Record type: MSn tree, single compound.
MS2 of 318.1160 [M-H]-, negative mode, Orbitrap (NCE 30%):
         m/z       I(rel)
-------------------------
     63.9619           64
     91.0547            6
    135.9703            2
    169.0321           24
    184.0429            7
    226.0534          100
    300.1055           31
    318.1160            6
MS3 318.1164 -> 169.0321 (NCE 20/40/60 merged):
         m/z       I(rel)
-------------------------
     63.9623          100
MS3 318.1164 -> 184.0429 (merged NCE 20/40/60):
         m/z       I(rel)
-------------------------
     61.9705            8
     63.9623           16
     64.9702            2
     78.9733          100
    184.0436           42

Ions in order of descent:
C17H20NO3S- -(C9H11NO)-> C8H9O2S-
C17H20NO3S- -(C9H10O)-> C8H10NO2S-
FORMULA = C17H21NO3S
SMILES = Cc1cccc(CS(=O)(=O)NCC(O)Cc2ccccc2)c1
